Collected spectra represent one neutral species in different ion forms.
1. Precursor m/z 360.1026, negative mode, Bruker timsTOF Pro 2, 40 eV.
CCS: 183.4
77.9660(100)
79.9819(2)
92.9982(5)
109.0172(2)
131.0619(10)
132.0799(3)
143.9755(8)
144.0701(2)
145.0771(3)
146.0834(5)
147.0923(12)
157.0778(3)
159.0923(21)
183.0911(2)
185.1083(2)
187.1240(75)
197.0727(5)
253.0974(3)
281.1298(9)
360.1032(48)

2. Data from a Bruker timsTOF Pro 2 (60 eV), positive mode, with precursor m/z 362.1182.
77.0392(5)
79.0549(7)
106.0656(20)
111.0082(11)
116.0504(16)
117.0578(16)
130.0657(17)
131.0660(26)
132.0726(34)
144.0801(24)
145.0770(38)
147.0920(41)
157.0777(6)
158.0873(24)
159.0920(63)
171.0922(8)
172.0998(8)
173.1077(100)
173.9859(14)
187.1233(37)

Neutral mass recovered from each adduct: 361.1099 from 360.1026 as [M-H]-, 361.1109 from 362.1182 as [M+H]+.
- Chemical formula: C17H19N3O4S
- Main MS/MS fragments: from the [M-H]- precursor, 281.1298 C17H17N2O2-; 187.1240 C12H15N2-; 159.0923 C10H11N2-; 147.0923 C9H11N2-; 77.9660 NO2S-
- Tentative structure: Cc1cccc2c1N(C1CC1)CCN2C(=O)c1ccc(S(N)(=O)=O)o1
- Can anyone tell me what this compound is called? 5-(4-cyclopropyl-5-methyl-1,2,3,4-tetrahydroquinoxaline-1-carbonyl)furan-2-sulfonamide
